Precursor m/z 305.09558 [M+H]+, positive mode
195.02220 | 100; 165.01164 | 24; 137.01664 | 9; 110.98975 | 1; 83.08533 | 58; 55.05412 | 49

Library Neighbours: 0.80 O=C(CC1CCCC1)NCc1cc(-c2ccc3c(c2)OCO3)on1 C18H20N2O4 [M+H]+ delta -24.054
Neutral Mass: 304.0882
Formula: C15H16N2O3S
Rdbe: 9
Smiles: O=C(Nc1nc2cc3c(cc2s1)OCO3)C1CCCCC1
Instrument: Orbitrap ID-X
Collision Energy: 60% (normalized)
